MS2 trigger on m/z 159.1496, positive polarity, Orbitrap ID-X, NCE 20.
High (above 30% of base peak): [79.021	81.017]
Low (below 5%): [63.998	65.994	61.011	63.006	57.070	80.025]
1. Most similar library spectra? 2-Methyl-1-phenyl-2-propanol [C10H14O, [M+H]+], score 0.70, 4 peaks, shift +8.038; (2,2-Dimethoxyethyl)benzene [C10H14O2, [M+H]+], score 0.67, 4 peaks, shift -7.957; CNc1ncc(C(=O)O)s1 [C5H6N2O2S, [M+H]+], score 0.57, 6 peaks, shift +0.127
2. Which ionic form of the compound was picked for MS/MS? [M+H]+
3. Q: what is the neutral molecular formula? C8H18N2O
